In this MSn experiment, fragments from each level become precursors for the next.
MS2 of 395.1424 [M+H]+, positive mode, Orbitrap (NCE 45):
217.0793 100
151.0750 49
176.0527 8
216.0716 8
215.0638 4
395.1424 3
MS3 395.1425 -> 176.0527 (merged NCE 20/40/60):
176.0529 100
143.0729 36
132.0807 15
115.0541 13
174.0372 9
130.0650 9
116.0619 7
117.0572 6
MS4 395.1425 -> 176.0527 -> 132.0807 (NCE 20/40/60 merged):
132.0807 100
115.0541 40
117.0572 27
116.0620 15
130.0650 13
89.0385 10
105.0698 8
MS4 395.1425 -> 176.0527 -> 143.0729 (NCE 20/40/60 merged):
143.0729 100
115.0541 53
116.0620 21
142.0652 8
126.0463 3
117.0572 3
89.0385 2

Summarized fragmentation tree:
C22H23N2O3S+ -(C12H13NO3)-> C10H10NS+ -(CS)-> C9H10N+
C22H23N2O3S+ -(C12H13NO3)-> C10H10NS+ -(HS)-> C10H9N+
FORMULA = C22H22N2O3S
NAME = 2-(3,5-DIMETHOXYPHENYL)-1-[5-(2-METHYL-1,3-THIAZOL-4-YL)-2,3-DIHYDRO-1H-INDOL-1-YL]ETHAN-1-ONE
SMILES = COc1cc(CC(=O)N2CCc3cc(-c4csc(C)n4)ccc32)cc(OC)c1
